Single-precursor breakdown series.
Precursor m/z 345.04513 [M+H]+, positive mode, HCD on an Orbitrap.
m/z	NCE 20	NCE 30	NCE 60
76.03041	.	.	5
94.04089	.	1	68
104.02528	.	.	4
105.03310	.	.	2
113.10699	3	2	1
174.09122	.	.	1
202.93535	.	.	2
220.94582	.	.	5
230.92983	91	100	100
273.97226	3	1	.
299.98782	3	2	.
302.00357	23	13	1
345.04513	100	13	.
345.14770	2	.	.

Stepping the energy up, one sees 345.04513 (C13H18IN2O+) lose its lead to 230.92983 (C7H4IO+).
{"fragments": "302.00357 C11H13INO+; 230.92983 C7H4IO+", "formula": "C13H17IN2O", "smiles": "CCN1CCN(C(=O)c2ccccc2I)CC1"}
